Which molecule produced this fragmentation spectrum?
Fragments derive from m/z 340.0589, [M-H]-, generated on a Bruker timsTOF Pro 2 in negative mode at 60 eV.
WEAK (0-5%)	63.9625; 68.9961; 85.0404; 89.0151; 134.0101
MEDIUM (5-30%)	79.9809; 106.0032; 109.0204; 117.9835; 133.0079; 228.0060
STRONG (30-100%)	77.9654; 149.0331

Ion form [M-H]-; neutral M computed as 340.0589 + 1.0073 = 341.0662.
Elemental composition C11H14F3N3O4S (+1.4 ppm, RDBE 5), picked from 97 formulas within 10 ppm.
Explained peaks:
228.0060 C5H5F3N3O2S-, loss of C6H8O2
149.0331 C5H4F3N2-, loss of C6H9NO4S
109.0204 C5H2FN2-, loss of C6H11F2NO4S
79.9809 H2NO2S-, loss of C11H11F3N2O2
77.9654 NO2S-, loss of C11H13F3N2O2
63.9625 O2S-, loss of C11H13F3N3O2
Substructures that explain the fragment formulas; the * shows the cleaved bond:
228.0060 *NS(=O)(=O)c1cn(C)nc1C(F)(F)F
149.0331 *c1cn(C)nc1C(F)(F)F
79.9809 *NS(*)(=O)=O
77.9654 *NS(*)(=O)=O
The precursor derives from rac-(1R,3S)-3-[1-methyl-3-(trifluoromethyl)-1H-pyrazole-4-sulfonamido]cyclopentane-1-carboxylic acid (C11H14F3N3O4S), SMILES Cn1cc(S(=O)(=O)NC2CCC(C(=O)O)C2)c(C(F)(F)F)n1.
